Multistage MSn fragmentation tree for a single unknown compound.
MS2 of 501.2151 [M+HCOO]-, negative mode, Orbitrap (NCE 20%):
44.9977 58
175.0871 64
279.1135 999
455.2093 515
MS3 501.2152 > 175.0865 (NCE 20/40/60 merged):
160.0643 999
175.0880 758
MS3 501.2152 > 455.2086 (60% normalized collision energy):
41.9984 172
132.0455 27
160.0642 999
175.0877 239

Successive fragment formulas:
C28H29N4O5- -(C18H18N2O4)-> C10H11N2O-
C28H29N4O5- -(CH2O2)-> C27H27N4O3-
{"formula": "C27H28N4O3", "smiles": "Cc1ccc(CNC(=O)c2cccc(CNC(=O)Nc3ccc4c(c3)CCC(=O)N4C)c2)cc1"}
